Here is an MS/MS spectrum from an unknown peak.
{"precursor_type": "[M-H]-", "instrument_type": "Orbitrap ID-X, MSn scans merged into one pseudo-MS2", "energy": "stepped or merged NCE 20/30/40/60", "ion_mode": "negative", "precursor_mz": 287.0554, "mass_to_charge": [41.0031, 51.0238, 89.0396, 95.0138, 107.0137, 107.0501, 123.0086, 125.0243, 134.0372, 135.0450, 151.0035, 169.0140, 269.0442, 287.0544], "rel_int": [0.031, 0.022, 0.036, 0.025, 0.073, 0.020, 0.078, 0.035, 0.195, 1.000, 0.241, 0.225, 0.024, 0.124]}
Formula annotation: C15H12O6. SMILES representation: O=C(C=Cc1ccc(O)c(O)c1)c1ccc(O)c(O)c1O. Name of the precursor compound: Okanin. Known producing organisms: Cacia confusa, Acacia confusa, among others.
